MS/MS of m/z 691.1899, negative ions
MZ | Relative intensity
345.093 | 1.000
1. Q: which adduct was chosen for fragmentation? [2M-H]-
2. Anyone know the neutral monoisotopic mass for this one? 346.0987
3. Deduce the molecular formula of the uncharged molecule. C17H18N2O4S
4. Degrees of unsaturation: 10
5. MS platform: Bruker timsTOF Pro 2
6. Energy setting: 20 eV
7. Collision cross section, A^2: 256.4
